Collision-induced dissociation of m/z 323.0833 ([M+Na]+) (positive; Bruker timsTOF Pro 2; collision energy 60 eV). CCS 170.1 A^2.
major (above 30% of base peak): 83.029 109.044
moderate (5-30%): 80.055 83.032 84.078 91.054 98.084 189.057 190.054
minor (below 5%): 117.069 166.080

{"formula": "C13H17FN2O3S", "groups": "amide, sulfonamide, benzene ring, piperidine, aryl fluoride", "name": "1-[(4-fluorophenyl)methanesulfonyl]piperidine-3-carboxamide", "smiles": "NC(=O)C1CCCN(S(=O)(=O)Cc2ccc(F)cc2)C1"}
